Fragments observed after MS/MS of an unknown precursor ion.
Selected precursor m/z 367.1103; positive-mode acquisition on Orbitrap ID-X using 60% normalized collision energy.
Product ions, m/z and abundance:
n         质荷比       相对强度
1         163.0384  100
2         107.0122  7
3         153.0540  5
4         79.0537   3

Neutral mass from [M+H]+: 367.1103 - 1.0073 = 366.1030 Da.
formula_candidates=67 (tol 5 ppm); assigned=C20H18N2O3S; error=-2.2 ppm; rdbe=13
Assign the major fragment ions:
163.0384 C9H7O3+, loss of C11H12N2S
107.0122 C6H3O2+, loss of C14H16N2OS
Pretty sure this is Cc1ccc(-c2csc(NC(=O)c3ccc4c(c3)OCCO4)n2)c(C)c1 - formula checks out as C20H18N2O3S.
